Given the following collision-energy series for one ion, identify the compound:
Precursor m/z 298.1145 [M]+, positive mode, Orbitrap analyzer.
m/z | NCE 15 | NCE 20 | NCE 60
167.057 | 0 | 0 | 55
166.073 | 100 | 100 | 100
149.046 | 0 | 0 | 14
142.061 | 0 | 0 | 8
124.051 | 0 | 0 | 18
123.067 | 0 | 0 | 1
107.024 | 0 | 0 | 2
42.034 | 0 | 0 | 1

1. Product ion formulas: 166.073 C6H8N5O+, 149.046 C6H5N4O+
2. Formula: C11H16N5O5+
3. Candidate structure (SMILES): C1(O)C(CO)OC([n+]2cn(C)c3c(=O)nc(N)[nH]c32)C1O
